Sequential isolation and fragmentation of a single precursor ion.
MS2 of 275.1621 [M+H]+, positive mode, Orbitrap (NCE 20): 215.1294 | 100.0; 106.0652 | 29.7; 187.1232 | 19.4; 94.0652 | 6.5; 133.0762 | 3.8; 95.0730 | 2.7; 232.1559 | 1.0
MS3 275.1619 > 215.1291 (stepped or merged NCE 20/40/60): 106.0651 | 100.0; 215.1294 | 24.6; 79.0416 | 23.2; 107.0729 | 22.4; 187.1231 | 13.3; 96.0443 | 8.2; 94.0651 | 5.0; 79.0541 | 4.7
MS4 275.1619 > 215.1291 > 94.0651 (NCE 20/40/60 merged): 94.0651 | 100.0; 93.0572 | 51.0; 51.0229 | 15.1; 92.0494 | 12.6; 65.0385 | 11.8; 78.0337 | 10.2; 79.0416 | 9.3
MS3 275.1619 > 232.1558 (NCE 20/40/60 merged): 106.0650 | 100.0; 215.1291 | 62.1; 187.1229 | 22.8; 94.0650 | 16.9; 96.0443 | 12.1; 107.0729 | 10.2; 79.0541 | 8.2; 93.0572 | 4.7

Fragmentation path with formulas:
C13H19N6O+ -(CH4N2O)-> C12H15N4+ -(C6H7N3)-> C6H8N+
C13H19N6O+ -(CHNO)-> C12H18N5+
formula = C13H18N6O
smiles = CC(C)(NC(N)=O)c1cn(CCc2cccnc2)nn1
